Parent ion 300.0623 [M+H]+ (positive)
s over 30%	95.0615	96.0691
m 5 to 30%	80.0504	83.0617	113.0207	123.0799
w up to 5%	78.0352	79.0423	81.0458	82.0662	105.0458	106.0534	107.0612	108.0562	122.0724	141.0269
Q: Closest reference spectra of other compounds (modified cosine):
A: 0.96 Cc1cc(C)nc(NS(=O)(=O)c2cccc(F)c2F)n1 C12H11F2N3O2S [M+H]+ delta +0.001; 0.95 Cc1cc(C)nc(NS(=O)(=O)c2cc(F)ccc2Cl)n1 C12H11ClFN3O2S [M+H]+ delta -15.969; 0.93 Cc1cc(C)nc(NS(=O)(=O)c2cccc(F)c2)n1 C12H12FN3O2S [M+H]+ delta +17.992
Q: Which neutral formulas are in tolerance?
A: C8H14ClF4NO4 (+0.9 ppm), C12H11F2N3O2S (+3.4 ppm), C9H9F4N3O4 (+7.0 ppm), C15H10FN3OS (+7.2 ppm); 52 CHNOPSFCl formulas within 10 ppm
Q: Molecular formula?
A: C12H11F2N3O2S
Q: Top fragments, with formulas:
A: 113.0207 C6H3F2+
Q: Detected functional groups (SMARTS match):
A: sulfonamide; benzene ring; pyrimidine; aryl fluoride
Q: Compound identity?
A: N-(4,6-dimethylpyrimidin-2-yl)-3,5-difluorobenzene-1-sulfonamide
Q: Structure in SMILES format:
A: Cc1cc(C)nc(NS(=O)(=O)c2cc(F)cc(F)c2)n1
Q: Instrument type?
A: Bruker timsTOF Pro 2
Q: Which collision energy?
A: 60 eV
Q: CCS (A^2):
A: 162.7
